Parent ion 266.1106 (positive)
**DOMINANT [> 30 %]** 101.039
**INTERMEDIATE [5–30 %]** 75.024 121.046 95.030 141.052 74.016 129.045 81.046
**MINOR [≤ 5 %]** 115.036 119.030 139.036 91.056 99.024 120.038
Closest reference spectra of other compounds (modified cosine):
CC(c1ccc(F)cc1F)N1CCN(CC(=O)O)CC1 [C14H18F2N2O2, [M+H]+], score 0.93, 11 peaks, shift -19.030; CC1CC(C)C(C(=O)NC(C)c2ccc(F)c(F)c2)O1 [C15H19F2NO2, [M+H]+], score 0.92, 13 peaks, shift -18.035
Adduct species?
[M+H]+
Elemental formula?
C13H13F2N3O
Substructures:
amide; benzene ring; pyrazole; aryl fluoride
Molecular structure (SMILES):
CC(NC(=O)Cn1cccn1)c1ccc(F)cc1F
Instrument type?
Bruker timsTOF Pro 2
Collision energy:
60 eV
CCS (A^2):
160.4
